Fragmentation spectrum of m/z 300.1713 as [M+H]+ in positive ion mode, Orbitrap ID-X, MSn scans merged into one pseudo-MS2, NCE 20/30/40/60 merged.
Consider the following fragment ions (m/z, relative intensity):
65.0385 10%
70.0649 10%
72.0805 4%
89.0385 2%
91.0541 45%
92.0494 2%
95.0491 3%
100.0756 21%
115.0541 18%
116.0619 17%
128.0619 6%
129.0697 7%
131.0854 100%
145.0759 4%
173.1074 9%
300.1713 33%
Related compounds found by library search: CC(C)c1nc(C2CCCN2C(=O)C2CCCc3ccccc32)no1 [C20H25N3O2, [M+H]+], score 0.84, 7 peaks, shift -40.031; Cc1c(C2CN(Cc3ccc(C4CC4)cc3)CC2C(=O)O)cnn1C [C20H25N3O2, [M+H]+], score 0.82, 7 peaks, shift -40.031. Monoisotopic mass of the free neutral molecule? 299.1634. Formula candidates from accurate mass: C11H27Cl2N5 (-1.1 ppm), C17H21N3O2 (+2.2 ppm), C9H25N5O4S (+4.3 ppm); 11 CHNOPSFCl formulas within 5 ppm. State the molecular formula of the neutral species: C17H21N3O2. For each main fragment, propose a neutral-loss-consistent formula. 131.0854 C10H11+; 100.0756 C5H10NO+; 91.0541 C7H7+. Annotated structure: CN1CCOC(c2nc(Cc3ccc4c(c3)CCC4)no2)C1.
